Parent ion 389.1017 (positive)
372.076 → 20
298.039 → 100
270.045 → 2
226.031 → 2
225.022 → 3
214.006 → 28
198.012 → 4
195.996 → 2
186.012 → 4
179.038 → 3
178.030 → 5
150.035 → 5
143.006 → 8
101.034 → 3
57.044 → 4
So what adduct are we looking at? [M+NH4]+. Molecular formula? C15H15ClFN3O5. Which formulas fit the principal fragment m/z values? 372.076 C15H16ClFN3O5+, 298.039 C12H10ClFN3O3+, 143.006 C7H5ClF+. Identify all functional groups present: ester, benzene ring, aryl fluoride, aryl chloride. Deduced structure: CCOC(=O)C(C)Oc1cc(-n2c(=O)cnn(C)c2=O)c(F)cc1Cl. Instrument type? Orbitrap ID-X. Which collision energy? merged NCE 15/20/60.
